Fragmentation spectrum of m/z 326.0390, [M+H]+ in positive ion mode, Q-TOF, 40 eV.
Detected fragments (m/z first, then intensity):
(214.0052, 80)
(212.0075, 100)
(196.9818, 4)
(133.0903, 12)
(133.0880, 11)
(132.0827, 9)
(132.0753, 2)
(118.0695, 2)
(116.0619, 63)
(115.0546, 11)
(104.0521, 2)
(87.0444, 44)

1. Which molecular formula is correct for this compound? C14H16BrNO3
2. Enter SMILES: O=C(NC1(c2cccc(Br)c2)CC1)C1COCCO1
